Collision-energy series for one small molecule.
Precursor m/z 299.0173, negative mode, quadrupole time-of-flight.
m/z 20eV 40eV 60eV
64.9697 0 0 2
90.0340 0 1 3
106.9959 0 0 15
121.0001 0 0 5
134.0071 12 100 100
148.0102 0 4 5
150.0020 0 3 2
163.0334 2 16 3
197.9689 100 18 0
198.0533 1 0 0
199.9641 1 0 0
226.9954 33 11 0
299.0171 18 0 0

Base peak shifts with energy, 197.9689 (C7H4NO2S2-) first, then 134.0071 (C7H4NS-) at the top of the ramp.
ADDUCT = [M-H]-
FRAGMENTS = 226.9954 C8H7N2O2S2-, 197.9689 C7H4NO2S2-, 134.0071 C7H4NS-
FORMULA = C11H12N2O4S2
SMILES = CC(C(=O)O)N(C)S(=O)(=O)c1ccc2ncsc2c1
NAME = 2-(N-methyl-1,3-benzothiazole-6-sulfonamido)propanoic acid
